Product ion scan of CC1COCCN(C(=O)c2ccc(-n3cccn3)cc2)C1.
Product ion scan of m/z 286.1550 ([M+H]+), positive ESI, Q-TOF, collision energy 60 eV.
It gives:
m/z: 89.039 90.034 102.035 115.042 115.055 116.050 117.047 142.053 143.061 171.056
INTENSITY: 43 11 5 4 8 100 49 52 53 16
ann: [C7H5+] [C6H4N+] [C7H4N+] [C8H5N+] - [C8H6N+] - [C9H6N2+] [C9H7N2+] [C10H7N2O+]
Ion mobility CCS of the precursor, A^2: 168.3
